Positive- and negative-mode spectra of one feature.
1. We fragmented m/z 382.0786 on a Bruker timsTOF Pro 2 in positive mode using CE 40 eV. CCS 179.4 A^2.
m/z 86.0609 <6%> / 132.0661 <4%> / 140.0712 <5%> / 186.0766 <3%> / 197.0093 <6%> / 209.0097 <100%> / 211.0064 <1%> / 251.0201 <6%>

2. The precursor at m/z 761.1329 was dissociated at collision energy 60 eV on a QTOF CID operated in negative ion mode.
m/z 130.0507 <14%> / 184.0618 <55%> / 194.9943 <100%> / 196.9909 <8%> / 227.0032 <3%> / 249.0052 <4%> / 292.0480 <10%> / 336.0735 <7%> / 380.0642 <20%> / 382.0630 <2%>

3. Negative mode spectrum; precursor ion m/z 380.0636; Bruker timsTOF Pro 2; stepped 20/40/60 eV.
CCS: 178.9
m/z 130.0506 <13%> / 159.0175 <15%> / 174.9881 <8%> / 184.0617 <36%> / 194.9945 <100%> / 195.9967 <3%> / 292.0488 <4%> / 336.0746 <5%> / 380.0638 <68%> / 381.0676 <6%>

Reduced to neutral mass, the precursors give 381.0713 from 382.0786 as [M+H]+, 381.0701 from 761.1329 as [2M-H]-, 381.0709 from 380.0636 as [M-H]-.
Question: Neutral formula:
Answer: C14H15ClF3N3O4
Question: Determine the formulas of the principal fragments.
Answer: from the [2M-H]- precursor, 194.9943 C6H3ClF3N2-, 184.0618 C8H10NO4-, 130.0507 C5H8NO3-
Question: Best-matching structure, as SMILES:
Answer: O=C(O)C1CN(C(=O)CCNc2ncc(C(F)(F)F)cc2Cl)CCO1
